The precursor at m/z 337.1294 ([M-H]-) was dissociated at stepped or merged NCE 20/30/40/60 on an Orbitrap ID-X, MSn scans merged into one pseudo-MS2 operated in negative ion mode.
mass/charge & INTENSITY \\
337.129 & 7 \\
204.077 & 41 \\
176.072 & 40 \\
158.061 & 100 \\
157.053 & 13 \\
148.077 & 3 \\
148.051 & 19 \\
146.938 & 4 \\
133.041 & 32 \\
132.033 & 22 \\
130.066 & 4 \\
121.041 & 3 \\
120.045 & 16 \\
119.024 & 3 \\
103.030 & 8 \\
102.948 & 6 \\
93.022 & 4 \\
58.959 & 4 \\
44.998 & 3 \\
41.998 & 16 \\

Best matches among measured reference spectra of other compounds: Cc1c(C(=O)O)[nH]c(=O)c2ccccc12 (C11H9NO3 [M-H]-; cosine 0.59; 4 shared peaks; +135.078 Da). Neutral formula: C18H18N4O3. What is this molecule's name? 2-[5-(5-ETHYL-1,3,4-OXADIAZOL-2-YL)-2-OXO-1,2-DIHYDROPYRIDIN-1-YL]-N-(4-METHYLPHENYL)ACETAMIDE. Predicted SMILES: CCc1nnc(-c2ccc(=O)n(CC(=O)Nc3ccc(C)cc3)c2)o1.
